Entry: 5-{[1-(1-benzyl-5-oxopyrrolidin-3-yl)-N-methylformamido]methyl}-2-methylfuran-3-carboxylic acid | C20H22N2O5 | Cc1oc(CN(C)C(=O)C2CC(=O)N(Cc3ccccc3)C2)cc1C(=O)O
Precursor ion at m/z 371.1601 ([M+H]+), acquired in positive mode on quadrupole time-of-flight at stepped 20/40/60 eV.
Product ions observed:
79.018 (I=4)
91.055 (I=96)
120.081 (I=4)
121.029 (I=39)
134.061 (I=6)
139.040 (I=95)
152.071 (I=4)
155.082 (I=4)
178.087 (I=10)
206.082 (I=5)
211.077 (I=5)
233.129 (I=38)
245.129 (I=6)
325.156 (I=6)
353.151 (I=100)
371.162 (I=15)
